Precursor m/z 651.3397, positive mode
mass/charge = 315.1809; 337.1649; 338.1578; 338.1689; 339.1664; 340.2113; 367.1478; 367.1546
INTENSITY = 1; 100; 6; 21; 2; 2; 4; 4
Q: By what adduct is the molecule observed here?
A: [2M+Na]+
Q: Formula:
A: C17H22N4O2
Q: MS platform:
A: Bruker timsTOF Pro 2
Q: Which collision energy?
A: 20 eV
Q: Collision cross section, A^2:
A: 253.4
